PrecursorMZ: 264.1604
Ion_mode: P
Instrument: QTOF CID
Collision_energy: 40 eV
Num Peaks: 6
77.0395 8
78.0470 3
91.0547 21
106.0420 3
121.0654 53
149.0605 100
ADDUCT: [M+H]+
FORMULA: C15H21NO3
GROUPS: amide; methoxy; benzene ring
SMILES: COCC1CCC1NC(=O)c1ccc(OC)cc1C
